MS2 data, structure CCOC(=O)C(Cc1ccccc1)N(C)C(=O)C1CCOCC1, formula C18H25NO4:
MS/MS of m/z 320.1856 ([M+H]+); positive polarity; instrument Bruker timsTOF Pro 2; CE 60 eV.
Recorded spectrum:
67.054 [7%] (C5H7+)
85.065 [4%] (C5H9O+)
91.054 [5%] (C7H7+)
93.070 [6%] (C7H9+)
105.070 [14%] (C8H9+)
118.065 [14%]
119.073 [65%]
134.097 [100%] (C9H12N+)
Ion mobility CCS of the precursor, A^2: 172.6
